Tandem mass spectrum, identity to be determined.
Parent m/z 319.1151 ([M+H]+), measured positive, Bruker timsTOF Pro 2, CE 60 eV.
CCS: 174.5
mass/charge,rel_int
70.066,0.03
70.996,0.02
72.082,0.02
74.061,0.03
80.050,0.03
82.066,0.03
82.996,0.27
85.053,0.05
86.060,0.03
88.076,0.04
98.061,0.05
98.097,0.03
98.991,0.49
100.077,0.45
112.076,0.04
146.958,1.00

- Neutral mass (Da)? 318.1072
- Formula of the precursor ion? C13H23N2O3S2+
- What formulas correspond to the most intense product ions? 146.958 C4H3O2S2+, 100.077 C5H10NO+, 82.996 C4H3S+
- What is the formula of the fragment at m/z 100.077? C5H10NO+
- Empirical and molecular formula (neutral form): C13H22N2O3S2
- Which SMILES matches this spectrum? CC(C)CN1CCOC(CNS(=O)(=O)c2cccs2)C1
